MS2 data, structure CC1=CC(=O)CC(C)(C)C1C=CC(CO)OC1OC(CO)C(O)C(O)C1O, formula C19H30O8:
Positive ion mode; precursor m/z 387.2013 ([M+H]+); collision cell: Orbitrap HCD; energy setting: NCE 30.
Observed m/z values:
#1 (59.0489,12%) C3H7O+
#2 (107.0853,29%) C8H11+
#3 (123.0803,21%) C8H11O+
#4 (135.0807,7%) C9H11O+
#5 (135.1168,9%) C10H15+
#6 (137.0960,100%) C9H13O+
#7 (147.1167,13%) C11H15+
#8 (149.0960,9%) C10H13O+
#9 (153.0910,10%) C9H13O2+
#10 (161.1325,12%) C12H17+
#11 (189.1273,11%) C13H17O+
#12 (207.1375,7%) C13H19O2+
